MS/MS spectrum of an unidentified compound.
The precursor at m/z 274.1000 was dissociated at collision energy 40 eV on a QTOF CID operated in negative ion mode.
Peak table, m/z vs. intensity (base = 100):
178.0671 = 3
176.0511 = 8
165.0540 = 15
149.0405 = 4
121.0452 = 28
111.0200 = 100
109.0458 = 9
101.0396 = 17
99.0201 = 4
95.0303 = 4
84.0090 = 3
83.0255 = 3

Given [M-H]-, one obtains M = 274.1000 + 1.0073 = 275.1073 Da.
10 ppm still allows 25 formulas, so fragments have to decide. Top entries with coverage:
C6H16ClF2N7O -0.1 ppm, 93%
C14H14FN3O2 +1.0 ppm, 100%
C11H15F2N3O3 -3.2 ppm, 96%
C9H17N5O3S +7.5 ppm, 77%
Formula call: C14H14FN3O2 | +1.0 ppm | RDBE 9
Interpretation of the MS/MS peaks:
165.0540 C7H7N3O2-, loss of C7H6F
121.0452 C8H6F-, loss of C6H7N3O2
111.0200 C4H3N2O2-, loss of C10H10FN
109.0458 C7H6F-, loss of C7H7N3O2
101.0396 C8H5-, loss of C6H8FN3O2
99.0201 C3H3N2O2-, loss of C11H10FN
95.0303 C6H4F-, loss of C8H9N3O2
Here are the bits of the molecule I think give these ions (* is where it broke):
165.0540 *C1NC(=O)C(CCC#N)NC1=O
121.0452 *C(*)Cc1cccc(F)c1
111.0200 *C1NC(=O)C(*)NC1=O
109.0458 *Cc1cccc(F)c1
The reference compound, N#CCCC1NC(=O)C(Cc2cccc(F)c2)NC1=O, has the formula C14H14FN3O2.
